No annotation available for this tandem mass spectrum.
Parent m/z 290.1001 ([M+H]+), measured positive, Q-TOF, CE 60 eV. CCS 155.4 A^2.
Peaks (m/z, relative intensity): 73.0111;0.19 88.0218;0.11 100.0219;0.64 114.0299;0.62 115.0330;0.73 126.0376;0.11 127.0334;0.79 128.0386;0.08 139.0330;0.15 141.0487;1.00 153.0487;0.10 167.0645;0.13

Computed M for [M+H]+: 290.1001 - 1.0073 = 289.0928
Of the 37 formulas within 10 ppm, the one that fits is C11H19N3O2S2 (+3.3 ppm, RDBE 4).
Diagnostic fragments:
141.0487 C6H9N2S+, loss of C5H11NO2S
127.0334 C5H7N2S+, loss of C6H13NO2S
115.0330 C4H7N2S+, loss of C7H13NO2S
100.0219 C4H6NS+, loss of C7H14N2O2S
73.0111 C3H5S+, loss of C8H15N3O2S
Substructures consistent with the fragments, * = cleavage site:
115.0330 *N(*)c1nc(C)cs1
100.0219 *c1nc(C)cs1
Identified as 1-(2-methanesulfonylethyl)-4-(4-methyl-1,3-thiazol-2-yl)piperazine (C11H19N3O2S2); SMILES: Cc1csc(N2CCN(CCS(C)(=O)=O)CC2)n1
